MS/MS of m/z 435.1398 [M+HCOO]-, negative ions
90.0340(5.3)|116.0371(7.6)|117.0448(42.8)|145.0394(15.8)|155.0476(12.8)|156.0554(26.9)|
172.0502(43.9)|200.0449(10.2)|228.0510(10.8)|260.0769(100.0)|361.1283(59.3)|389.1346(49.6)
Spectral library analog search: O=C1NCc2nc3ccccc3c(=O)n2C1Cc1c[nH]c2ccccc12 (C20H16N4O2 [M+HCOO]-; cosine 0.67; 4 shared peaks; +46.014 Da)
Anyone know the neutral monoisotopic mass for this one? 390.1440
Molecular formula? C20H18N6O3
Structure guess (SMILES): COC(=O)C(Cc1c[nH]c2ccccc12)NC(=O)c1ccc(-n2cnnn2)cc1
MS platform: Orbitrap ID-X
Collision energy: stepped or merged NCE 15/20/60
